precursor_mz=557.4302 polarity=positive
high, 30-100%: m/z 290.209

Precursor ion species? [2M+Na]+. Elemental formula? C16H29NO2. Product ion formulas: 290.209 C16H29NNaO2+. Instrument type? Bruker timsTOF Pro 2. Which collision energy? stepped 20/40/60 eV. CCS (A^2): 250.6.
